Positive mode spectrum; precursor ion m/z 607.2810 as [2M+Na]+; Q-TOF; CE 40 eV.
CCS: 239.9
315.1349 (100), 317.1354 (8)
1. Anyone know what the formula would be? C12H24N2O4S
